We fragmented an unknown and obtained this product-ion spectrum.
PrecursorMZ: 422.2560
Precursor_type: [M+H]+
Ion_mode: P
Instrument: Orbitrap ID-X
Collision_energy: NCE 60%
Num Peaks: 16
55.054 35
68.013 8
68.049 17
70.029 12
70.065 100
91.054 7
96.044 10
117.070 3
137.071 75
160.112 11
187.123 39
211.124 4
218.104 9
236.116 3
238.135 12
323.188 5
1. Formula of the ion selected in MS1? C24H32N5O2+
2. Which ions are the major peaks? 238.135 C15H16N3+; 218.104 C10H12N5O+; 160.112 C11H14N+; 96.044 C5H6NO+; 70.065 C4H8N+; 70.029 C3H4NO+; 68.049 C4H6N+; 55.054 C4H7+
3. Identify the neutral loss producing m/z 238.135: C9H16N2O2
4. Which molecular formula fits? C24H31N5O2
5. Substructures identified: amide; alcohol; aniline nitrogen; benzene ring; piperidine; pyrrolidine; pyrimidine
6. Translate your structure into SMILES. c1cccc(C2CCCN(c3nc(C(=O)NCC4CC4)cc(N4CCC(O)C4)n3)C2)c1
